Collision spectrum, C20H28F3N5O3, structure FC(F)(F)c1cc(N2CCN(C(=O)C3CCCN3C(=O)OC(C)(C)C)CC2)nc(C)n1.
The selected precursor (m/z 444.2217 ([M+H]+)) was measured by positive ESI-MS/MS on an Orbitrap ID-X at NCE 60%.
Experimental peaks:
+++ (> 30 %): 70.065. ++ (5–30 %): 204.074, 247.116.
